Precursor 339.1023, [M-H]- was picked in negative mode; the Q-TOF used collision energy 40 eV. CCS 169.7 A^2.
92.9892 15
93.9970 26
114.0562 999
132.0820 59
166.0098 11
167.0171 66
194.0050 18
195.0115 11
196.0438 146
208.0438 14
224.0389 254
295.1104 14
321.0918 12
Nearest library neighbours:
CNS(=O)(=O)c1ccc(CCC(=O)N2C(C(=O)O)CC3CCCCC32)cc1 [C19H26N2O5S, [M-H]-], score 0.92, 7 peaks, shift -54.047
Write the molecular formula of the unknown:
C15H20N2O5S
Exercise: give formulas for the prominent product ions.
224.0389 C10H10NO3S-; 196.0438 C9H10NO2S-; 114.0562 C5H8NO2-
Moieties:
carboxylic acid; amide; sulfonamide; benzene ring; pyrrolidine
Write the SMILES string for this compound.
CNS(=O)(=O)c1ccc(CCC(=O)N2CCCC2C(=O)O)cc1
